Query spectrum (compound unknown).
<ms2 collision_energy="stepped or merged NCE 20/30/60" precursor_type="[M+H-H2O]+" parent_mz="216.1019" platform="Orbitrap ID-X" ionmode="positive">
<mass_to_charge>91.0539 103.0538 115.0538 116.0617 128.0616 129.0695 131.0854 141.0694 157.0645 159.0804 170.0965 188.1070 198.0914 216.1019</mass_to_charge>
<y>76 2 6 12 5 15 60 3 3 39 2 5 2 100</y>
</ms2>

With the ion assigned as [M+H-H2O]+, the free molecule has mass 216.1019 + 17.0033 = 233.1052.
Mass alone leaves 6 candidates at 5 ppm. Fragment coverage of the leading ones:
C13H15NO3 0.0 ppm, 100%
C6H15N7OS -3.0 ppm, 0%
C8H16ClN5O +3.6 ppm, 51%
C7H16N5O2P +4.4 ppm, 96%
C10H16FNO4 -4.9 ppm, 36%
Peak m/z 170.0965 is consistent with C12H12N+, a subformula of C13H15NO3 but not of C7H16N5O2P.
Most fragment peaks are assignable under C13H15NO3, so it is kept (0.0 ppm, RDBE 7).
Observed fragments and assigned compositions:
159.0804 C11H11O+, loss of C2H3NO
131.0854 C10H11+, loss of C3H3NO2
129.0695 C10H9+, loss of C3H5NO2
116.0617 C9H8+, loss of C4H6NO2
91.0539 C7H7+, loss of C6H7NO2; benzyl/tropylium
Fragment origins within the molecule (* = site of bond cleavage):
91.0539 *Cc1ccccc1
The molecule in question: 3-benzyl-1-methyl-2-oxopyrrolidine-3-carboxylic acid (C13H15NO3), SMILES c1(CC2(C(=O)O)CCN(C)C2=O)ccccc1.
